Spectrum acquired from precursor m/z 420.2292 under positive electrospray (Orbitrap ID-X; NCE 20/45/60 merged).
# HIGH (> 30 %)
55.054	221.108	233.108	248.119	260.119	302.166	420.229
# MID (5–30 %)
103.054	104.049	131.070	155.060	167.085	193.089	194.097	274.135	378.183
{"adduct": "[M+H]+", "formula": "C25H29N3O3", "smiles": "CC(C)N(CCCCOCC(=O)O)c1cnc(-c2ccccc2)c(-c2ccccc2)n1"}
